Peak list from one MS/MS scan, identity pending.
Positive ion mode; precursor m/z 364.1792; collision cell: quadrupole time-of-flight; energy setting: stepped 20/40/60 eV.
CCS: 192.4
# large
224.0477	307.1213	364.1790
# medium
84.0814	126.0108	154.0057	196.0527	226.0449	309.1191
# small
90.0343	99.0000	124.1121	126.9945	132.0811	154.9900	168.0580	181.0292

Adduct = [M+H]+
Formula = C19H26ClN3O2
Groups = amide; secondary amine; benzene ring; pyrrolidine; aryl chloride
Smiles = CC(C)C(=O)Nc1ccc(Cl)c(C(=O)N(CC2CCCN2)C2CC2)c1
